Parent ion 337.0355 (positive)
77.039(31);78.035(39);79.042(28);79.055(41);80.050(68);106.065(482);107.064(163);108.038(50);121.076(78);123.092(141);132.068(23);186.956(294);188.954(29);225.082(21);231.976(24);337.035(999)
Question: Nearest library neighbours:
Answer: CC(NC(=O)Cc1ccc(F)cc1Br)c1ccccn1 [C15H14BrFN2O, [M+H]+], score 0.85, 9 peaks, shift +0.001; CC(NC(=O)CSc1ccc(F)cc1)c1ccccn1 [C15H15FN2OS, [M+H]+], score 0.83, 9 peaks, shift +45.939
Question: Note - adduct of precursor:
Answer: [M+H]+
Question: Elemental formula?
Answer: C15H14BrFN2O
Question: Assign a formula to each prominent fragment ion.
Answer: 186.956 C7H5BrF+; 123.092 C7H11N2+; 121.076 C7H9N2+; 108.038 C7H5F+; 106.065 C7H8N+; 80.050 C5H6N+; 77.039 C6H5+
Question: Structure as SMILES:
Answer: CC(NC(=O)Cc1ccc(F)cc1Br)c1cccnc1
Question: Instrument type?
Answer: Bruker timsTOF Pro 2
Question: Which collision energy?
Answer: stepped 20/40/60 eV
Question: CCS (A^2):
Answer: 168.7
